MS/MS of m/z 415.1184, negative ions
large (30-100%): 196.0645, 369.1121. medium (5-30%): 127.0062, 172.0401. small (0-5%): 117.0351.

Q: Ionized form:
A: [M+HCOO]-
Q: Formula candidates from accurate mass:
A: C19H19ClN4O2 (+1.5 ppm), C9H19F5N6O2S (-2.3 ppm), C17H23FN2O2S2 (+4.6 ppm), C15H23N4O3PS (-7.2 ppm), C16H29Cl2O3P (-7.9 ppm); 121 CHNOPSFCl formulas within 10 ppm
Q: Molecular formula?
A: C19H19ClN4O2
Q: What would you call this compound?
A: N-[(1-benzofuran-2-yl)methyl]-4-(5-chloropyridin-2-yl)piperazine-1-carboxamide
Q: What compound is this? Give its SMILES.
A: O=C(NCc1cc2ccccc2o1)N1CCN(c2ccc(Cl)cn2)CC1
Q: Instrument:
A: Bruker timsTOF Pro 2
Q: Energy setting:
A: 20/40/60 eV combined
Q: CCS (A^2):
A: 220.3
